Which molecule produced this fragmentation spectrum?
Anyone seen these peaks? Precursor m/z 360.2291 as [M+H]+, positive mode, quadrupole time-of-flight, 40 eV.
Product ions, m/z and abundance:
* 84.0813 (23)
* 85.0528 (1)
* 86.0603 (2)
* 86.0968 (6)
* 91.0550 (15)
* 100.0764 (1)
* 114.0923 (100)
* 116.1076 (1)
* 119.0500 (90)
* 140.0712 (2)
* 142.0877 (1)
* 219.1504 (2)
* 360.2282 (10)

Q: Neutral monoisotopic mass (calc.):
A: 359.2209
Q: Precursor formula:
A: C20H30N3O3+
Q: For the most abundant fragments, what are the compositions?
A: 119.0500 C8H7O+, 114.0923 C6H12NO+, 91.0550 C7H7+, 86.0968 C5H12N+, 84.0813 C5H10N+
Q: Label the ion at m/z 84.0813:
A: C5H10N+
Q: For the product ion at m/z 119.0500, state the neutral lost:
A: C12H23N3O2
Q: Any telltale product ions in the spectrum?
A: 84.0813 = tetrahydropyridinium (piperidine type)
Q: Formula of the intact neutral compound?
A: C20H29N3O3
Q: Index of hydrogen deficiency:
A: 8
Q: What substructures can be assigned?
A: amide; tertiary amine; benzene ring; piperidine; morpholine
Q: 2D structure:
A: CCN1CCOC(C(=O)N2CCC(NC(=O)c3ccccc3C)CC2)C1
